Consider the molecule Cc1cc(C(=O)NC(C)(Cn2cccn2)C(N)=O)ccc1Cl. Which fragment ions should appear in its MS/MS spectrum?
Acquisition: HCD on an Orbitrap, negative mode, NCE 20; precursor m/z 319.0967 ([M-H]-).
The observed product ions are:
S, > 30 % | 319.0962 [C15H16ClN4O2-]
M, 5–30 % | 41.9981 [CNO-] 67.0297 [C3H3N2-] 168.0216 [C8H7ClNO-] 208.0528 [C11H11ClNO-]
W, ≤ 5 % | 150.0667 [C7H8N3O-] 276.0902 [C14H15ClN3O-] 301.0856 [C15H14ClN4O-]
